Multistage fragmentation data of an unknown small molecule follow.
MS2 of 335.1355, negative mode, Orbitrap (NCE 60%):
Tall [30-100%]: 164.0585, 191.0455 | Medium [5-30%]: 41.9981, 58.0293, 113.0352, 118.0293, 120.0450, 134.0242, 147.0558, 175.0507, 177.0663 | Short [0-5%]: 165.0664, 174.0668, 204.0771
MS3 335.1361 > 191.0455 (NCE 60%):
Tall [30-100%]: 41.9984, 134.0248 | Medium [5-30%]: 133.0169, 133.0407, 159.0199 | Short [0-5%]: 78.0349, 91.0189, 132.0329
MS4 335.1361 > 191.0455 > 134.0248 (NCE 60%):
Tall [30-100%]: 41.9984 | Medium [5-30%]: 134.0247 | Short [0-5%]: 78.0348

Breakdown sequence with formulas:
C15H19N4O5- -(C6H12N2O2)-> C9H7N2O3- -(C2H3NO)-> C7H4NO2-
adduct	[M-H]-
formula	C15H20N4O5
smiles	CNC(=O)c1ccc(OC)c(NC(=O)CNC(=O)CNC(C)=O)c1
